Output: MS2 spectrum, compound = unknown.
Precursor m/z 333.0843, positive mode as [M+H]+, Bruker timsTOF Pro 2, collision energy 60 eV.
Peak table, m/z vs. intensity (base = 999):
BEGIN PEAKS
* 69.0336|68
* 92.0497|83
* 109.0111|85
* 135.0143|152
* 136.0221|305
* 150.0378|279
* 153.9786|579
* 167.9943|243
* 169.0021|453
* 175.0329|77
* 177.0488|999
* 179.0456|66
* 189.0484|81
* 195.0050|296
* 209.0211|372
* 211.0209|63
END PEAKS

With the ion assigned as [M+H]+, the free molecule has mass 333.0843 - 1.0073 = 332.0770.
Got 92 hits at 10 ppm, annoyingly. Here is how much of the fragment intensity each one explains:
C15H16N4OS2 +1.4 ppm, 98%
C12H17FN4O2S2 -2.0 ppm, 98%
C13H21N2O2PS2 -3.6 ppm, 97%
Rather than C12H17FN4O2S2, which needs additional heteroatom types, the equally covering C15H16N4OS2 is selected (+1.4 ppm, RDBE 10).
Going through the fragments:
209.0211 C9H9N2S2+, loss of C6H8N2O
195.0050 C8H7N2S2+, loss of C7H10N2O
177.0488 C9H9N2S+, loss of C6H8N2OS
175.0329 C9H7N2S+, loss of C6H10N2OS
Likely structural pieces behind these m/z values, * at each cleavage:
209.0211 *Sc1nc(C)nc2sc(C)c(C)c12
177.0488 *c1nc(C)nc2sc(C)c(C)c12
175.0329 *c1nc(C)nc2sc(C)c(C)c12
The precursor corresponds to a C15H16N4OS2 species with structure Cc1nc(SCc2nnc(C3CC3)o2)c2c(C)c(C)sc2n1.
